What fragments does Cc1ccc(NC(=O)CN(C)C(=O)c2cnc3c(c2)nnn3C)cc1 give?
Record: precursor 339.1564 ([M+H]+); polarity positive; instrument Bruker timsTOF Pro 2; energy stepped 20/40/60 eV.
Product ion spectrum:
* 78.034/6
* 104.049/5
* 105.045/12
* 105.070/10
* 117.057/5
* 132.045/6
* 133.040/21
* 133.066/15
* 134.059/6
* 160.077/14
* 161.046/37
* 162.092/20
* 188.071/100
* 204.090/12
* 205.097/46
* 232.085/8
